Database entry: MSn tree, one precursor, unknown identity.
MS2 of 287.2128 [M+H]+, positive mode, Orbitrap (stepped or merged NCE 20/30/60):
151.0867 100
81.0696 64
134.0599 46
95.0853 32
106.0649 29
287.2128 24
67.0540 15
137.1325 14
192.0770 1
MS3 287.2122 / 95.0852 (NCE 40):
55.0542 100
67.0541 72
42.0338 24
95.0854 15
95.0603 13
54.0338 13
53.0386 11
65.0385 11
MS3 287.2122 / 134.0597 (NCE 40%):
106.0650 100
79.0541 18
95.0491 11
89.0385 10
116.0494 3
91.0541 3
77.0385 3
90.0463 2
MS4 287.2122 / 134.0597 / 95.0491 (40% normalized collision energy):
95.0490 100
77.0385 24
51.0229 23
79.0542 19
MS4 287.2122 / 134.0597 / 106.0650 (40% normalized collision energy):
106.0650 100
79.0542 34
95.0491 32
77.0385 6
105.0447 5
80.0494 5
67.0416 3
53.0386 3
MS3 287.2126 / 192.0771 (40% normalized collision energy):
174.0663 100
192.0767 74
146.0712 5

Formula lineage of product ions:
C18H27N2O+, minus C11H16N2O gives C7H11+
C18H27N2O+, minus C10H19N gives C8H8NO+, minus C2HN gives C6H7O+
C18H27N2O+, minus C10H19N gives C8H8NO+, minus CO gives C7H8N+
Question: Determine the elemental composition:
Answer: C18H26N2O
Question: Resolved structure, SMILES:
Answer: C1CCCC12CCCCC2NCc1ccc(C(N)=O)cc1
